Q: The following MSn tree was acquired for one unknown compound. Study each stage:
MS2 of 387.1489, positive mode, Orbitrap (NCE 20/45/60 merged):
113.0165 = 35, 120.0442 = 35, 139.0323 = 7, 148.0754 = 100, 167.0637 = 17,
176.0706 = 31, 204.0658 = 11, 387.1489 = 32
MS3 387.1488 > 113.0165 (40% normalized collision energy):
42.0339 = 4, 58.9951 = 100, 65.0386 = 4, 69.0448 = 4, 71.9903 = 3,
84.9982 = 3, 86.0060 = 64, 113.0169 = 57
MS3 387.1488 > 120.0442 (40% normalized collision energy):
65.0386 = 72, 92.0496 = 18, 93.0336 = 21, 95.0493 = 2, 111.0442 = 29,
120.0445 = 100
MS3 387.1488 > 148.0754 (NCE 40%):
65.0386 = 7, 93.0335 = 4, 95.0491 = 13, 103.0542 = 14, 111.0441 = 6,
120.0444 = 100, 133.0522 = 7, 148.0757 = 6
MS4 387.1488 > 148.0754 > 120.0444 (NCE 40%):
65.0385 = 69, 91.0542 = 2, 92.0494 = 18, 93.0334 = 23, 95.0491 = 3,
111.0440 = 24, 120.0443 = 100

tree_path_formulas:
C19H23N4O3S+ -(C15H18N2O3)-> C4H5N2S+
C19H23N4O3S+ -(C12H17N3O2S)-> C7H6NO+
C19H23N4O3S+ -(C10H13N3O2S)-> C9H10NO+ -(C2H4)-> C7H6NO+
ADDUCT	[M+H]+
FORMULA	C19H22N4O3S
SMILES	CC1Oc2ccccc2N(CC(=O)NC2CCN(c3nccs3)CC2)C1=O
